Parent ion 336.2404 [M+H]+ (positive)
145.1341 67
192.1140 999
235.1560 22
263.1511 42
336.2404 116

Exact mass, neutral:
335.2321
Which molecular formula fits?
C17H29N5O2
What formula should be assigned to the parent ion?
C17H30N5O2+
Top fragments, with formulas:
263.1511 C13H19N4O2+; 192.1140 C10H14N3O+; 145.1341 C7H17N2O+
Assigned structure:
C(C)(NC(=O)Nc1ccc(N(CC)CC)nc1)C(=O)NC(C)CC
Instrument:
Bruker timsTOF Pro 2
Which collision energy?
20 eV
CCS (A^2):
194.4
